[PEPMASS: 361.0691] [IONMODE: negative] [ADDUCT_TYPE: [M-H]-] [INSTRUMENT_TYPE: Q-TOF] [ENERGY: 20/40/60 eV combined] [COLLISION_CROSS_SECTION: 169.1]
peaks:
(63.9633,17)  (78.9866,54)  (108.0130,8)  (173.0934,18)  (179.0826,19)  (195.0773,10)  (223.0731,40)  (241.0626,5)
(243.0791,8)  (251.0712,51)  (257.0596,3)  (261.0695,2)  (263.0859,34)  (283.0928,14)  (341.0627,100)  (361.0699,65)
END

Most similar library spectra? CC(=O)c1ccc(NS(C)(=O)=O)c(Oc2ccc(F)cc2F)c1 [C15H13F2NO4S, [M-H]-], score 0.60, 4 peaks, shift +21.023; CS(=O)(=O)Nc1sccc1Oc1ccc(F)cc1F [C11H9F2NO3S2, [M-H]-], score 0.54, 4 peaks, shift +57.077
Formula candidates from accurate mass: C13H15FN2O9 (+0.6 ppm), C11H17F3N2O6S (+1.2 ppm), C11H21Cl2FN4O2S (+4.8 ppm); 141 CHNOPSFCl formulas within 10 ppm
State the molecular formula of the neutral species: C11H17F3N2O6S
What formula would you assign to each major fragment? 341.0627 C11H15F2N2O6S-, 251.0712 C8H15N2O5S-, 78.9866 CH3O2S-
So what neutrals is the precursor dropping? FH (hydrogen fluoride) to 341.0627
SMILES: CS(=O)(=O)N(CC(=O)O)CC1CN(C(=O)CC(F)(F)F)CCO1
